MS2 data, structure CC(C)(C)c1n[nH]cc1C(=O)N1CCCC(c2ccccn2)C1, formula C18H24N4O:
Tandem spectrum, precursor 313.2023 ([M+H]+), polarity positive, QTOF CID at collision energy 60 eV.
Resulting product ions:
Intense (above 30% of base peak): m/z 95.0243 [C4H3N2O+] / 134.0966 [C9H12N+] / 136.0635 [C7H8N2O+] / 151.0870 [C8H11N2O+]
Moderate (5-30%): m/z 93.0577 [C6H7N+] / 106.0655 [C7H8N+] / 108.0685 [C6H8N2+] / 135.0556 [C7H7N2O+]
